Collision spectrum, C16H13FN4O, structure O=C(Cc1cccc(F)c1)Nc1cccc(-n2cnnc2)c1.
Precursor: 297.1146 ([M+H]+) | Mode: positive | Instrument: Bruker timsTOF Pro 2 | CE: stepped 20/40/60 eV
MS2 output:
peak_mz: [90.0336, 91.0416, 92.0495, 93.0568, 109.0450, 133.0638, 160.0748, 162.0669, 183.0606, 187.0622, 297.1153]
int: [22, 25, 47, 24, 222, 198, 265, 33, 21, 139, 1000]
